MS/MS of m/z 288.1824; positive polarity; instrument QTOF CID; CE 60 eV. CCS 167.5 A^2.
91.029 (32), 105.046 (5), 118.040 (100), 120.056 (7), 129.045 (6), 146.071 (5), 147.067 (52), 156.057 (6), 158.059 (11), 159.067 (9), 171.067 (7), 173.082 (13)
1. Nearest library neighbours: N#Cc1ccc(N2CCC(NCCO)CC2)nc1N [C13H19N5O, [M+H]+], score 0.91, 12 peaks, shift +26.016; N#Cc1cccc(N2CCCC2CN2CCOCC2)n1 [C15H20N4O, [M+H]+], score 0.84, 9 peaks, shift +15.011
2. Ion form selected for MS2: [M+H]+
3. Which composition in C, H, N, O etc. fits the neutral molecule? C15H21N5O
4. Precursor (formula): C15H22N5O+
5. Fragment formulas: 173.082 C9H9N4+; 159.067 C8H7N4+; 147.067 C7H7N4+; 118.040 C6H4N3+; 91.029 C5H3N2+
6. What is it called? 2-amino-6-[4-(3-hydroxypyrrolidin-1-yl)piperidin-1-yl]pyridine-3-carbonitrile
7. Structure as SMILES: N#Cc1ccc(N2CCC(N3CCC(O)C3)CC2)nc1N
